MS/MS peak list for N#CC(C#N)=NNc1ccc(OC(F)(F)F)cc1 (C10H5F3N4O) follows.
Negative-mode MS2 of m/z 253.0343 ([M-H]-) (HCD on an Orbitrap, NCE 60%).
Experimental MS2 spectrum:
large (> 30 %): 64.006,132.032. medium (5–30 %): 84.990 [CF3O-],135.036. small (≤ 5 %): 157.028,201.027 [C8H4F3N2O-].
